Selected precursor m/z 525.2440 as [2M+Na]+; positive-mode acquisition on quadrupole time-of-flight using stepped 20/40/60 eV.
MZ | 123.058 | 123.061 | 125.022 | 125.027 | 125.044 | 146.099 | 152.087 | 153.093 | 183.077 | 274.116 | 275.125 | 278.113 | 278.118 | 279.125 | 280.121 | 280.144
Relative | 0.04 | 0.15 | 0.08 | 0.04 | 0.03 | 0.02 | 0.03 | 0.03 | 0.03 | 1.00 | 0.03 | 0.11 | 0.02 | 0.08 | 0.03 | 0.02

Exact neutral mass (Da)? 251.1270. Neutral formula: C12H17N3O3. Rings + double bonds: 6. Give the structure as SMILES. C1N(C(=O)c2cnn(CC)c2)CCC1(C)C(=O)O.
